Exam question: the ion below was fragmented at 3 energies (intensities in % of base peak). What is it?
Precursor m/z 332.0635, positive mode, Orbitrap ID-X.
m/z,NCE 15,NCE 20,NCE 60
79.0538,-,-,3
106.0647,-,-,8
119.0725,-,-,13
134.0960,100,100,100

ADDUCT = [M+H]+
FRAGMENTS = 134.0960 C9H12N+, 119.0725 C8H9N+
FORMULA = C17H18BrNO
CLASS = Organic oxygen compounds > Organooxygen compounds > Carbonyl compounds
SMILES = C(C)c1ccc(NCCC(=O)c2ccc(Br)cc2)cc1
